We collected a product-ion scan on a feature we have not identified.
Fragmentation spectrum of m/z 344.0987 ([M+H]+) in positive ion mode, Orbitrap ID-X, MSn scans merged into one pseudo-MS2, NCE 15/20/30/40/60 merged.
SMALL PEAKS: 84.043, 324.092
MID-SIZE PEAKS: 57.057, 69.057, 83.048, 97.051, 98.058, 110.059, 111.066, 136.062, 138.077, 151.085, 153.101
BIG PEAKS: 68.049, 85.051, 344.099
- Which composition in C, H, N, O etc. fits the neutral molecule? C13H15F2N5O2S
- Which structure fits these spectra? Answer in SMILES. c1(C(F)F)cccc(S(=O)(=O)N2CCN(c3ncn[nH]3)CC2)c1
